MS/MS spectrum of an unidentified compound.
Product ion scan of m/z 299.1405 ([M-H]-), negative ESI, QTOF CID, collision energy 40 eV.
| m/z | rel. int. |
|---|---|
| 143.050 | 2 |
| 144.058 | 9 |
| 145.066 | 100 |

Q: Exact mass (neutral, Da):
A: 300.1474
Q: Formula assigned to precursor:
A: C17H19N2O3-
Q: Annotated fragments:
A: 145.066 C10H9O-, 144.058 C10H8O-
Q: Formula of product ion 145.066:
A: C10H9O-
Q: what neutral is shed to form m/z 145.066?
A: C7H10N2O2
Q: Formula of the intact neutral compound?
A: C17H20N2O3
Q: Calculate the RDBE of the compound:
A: 9
Q: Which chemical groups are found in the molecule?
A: amide, lactam, benzene ring, furan
Q: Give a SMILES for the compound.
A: Cc1cc2occ(C(=O)NCC3CCCC(=O)N3)c2cc1C
Q: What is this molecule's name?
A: 5,6-dimethyl-N-{[(2R)-6-oxopiperidin-2-yl]methyl}-1-benzofuran-3-carboxamide
